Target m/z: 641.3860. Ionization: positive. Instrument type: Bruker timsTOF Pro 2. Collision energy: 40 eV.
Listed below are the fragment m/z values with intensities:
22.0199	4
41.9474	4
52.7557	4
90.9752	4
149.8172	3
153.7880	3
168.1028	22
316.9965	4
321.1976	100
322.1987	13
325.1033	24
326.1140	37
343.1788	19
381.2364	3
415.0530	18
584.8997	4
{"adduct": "[2M+H]+", "neutral_mass": "320.1900", "formula": "C18H25FN2O2"}
